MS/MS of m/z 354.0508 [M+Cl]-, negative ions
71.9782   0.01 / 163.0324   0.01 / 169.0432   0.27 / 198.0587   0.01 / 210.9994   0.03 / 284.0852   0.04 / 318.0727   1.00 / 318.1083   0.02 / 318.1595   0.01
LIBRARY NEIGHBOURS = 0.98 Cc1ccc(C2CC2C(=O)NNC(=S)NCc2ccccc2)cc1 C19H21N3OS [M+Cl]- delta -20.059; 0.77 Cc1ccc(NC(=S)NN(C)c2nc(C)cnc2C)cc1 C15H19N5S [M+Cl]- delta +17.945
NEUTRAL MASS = 319.0813
CANDIDATE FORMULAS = C15H17N3OS2 (+0.3 ppm), C7H19ClFN7S2 (-0.6 ppm), C12H13ClF3N5 (+0.8 ppm), C10H9F4N7O (+2.9 ppm); 32 CHNOPSFCl formulas within 5 ppm
FORMULA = C15H17N3OS2
PRECURSOR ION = C15H17ClN3OS2-
SMILES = CCc1cc(C(=O)NNC(=S)NCc2ccccc2)cs1
NAME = N-benzyl-2-[(5-ethyl-3-thienyl)carbonyl]hydrazinecarbothioamide
INSTRUMENT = Orbitrap ID-X
COLLISION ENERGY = NCE 20%
